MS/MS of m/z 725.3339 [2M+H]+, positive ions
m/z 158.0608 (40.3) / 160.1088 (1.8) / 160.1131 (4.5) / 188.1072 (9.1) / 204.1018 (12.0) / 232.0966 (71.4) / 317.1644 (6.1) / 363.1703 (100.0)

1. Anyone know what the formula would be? C22H22N2O3
2. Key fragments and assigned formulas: 363.1703 C22H23N2O3+, 232.0966 C13H14NO3+, 204.1018 C12H14NO2+, 188.1072 C12H14NO+, 158.0608 C10H8NO+
3. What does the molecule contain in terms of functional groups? carboxylic acid; amide; benzene ring; indole; piperidine
4. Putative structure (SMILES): Cn1c(C(=O)N2CCC(C(=O)O)(c3ccccc3)CC2)cc2ccccc21
5. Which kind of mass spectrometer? Bruker timsTOF Pro 2
6. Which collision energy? 40 eV
7. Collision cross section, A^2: 268.3
